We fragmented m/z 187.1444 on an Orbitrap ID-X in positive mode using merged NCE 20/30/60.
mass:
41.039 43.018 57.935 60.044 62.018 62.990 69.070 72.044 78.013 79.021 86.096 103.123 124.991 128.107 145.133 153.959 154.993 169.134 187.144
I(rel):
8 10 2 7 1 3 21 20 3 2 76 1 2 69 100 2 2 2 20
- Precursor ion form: [M+H]+
- Suggest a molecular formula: C9H18N2O2
- Which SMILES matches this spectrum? CC(=O)NCCCCCNC(C)=O
- Substance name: N-(5-acetamidopentyl)acetamide
